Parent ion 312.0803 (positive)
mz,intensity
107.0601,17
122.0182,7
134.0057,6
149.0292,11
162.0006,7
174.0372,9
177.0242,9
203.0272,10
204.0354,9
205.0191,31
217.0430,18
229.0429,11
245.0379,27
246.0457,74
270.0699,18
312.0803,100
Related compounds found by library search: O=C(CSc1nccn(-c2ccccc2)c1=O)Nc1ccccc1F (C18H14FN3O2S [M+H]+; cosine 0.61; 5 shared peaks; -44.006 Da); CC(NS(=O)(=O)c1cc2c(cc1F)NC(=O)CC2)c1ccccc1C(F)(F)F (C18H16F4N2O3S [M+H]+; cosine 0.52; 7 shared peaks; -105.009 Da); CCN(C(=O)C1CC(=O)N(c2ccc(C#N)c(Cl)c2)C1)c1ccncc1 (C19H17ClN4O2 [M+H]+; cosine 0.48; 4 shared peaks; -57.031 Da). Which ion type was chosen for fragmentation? [M+H]+. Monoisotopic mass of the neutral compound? 311.0728. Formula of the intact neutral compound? C16H13N3O2S. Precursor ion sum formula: C16H14N3O2S+. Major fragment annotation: 270.0699 C14H12N3OS+; 246.0457 C12H10N2O2S+; 245.0379 C12H9N2O2S+; 229.0429 C12H9N2OS+; 217.0430 C11H9N2OS+; 204.0354 C10H8N2OS+; 203.0272 C10H7N2OS+. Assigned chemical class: Organoheterocyclic compounds > Thienopyrimidines. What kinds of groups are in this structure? furan, thiophene, pyrimidine. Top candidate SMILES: Cc1ccc(-c2csc3nc(C)n(-n4cccc4)c(=O)c23)o1. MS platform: Orbitrap ID-X, MSn scans merged into one pseudo-MS2. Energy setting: merged NCE 20/30/40/60.
